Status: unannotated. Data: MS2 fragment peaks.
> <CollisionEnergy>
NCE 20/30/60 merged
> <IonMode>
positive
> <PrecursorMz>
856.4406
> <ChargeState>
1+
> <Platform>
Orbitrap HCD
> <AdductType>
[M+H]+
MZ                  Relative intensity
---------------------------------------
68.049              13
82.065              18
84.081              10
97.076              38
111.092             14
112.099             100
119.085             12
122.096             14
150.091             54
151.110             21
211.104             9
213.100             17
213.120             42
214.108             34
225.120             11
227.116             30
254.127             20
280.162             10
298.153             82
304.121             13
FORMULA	C46H52BF2N11O3
SMILES	Cc1cc(C)n2c1C=C1C=CC(CCC(=O)NCCN3CCN(CC=CC(=O)N4CCCC(n5nc(-c6ccc(Oc7ccccc7)cc6)c6c(N)ncnc65)C4)CC3)=[N+]1[B-]2(F)F
